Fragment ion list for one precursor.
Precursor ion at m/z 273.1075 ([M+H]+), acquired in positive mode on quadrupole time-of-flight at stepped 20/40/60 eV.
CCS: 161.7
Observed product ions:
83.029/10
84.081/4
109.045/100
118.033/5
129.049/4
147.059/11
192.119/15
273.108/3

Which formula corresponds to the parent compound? C12H17FN2O2S. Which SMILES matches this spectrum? NC1CCCN(S(=O)(=O)Cc2ccc(F)cc2)C1.
